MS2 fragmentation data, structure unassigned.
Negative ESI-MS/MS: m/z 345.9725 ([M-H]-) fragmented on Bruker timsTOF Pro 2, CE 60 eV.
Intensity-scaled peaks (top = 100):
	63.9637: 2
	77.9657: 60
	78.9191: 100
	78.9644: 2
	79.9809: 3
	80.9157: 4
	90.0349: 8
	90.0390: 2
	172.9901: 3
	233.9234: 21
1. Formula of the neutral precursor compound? C12H14BrNO4S
2. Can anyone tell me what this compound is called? 3-(2-bromobenzenesulfonamido)-3-cyclopropylpropanoic acid
3. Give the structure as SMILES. O=C(O)CC(NS(=O)(=O)c1ccccc1Br)C1CC1
